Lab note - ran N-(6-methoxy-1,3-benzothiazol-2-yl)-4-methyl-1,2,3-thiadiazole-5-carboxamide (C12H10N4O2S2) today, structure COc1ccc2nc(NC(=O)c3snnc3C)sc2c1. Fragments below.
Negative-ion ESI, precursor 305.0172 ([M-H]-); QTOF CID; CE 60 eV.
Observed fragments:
n,MZ,rel_int
1,70.996,100
2,120.999,95
3,135.987,18
4,150.002,19
5,174.002,36
6,174.997,31
7,201.014,32
8,202.021,53
Ion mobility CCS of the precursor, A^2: 168.4
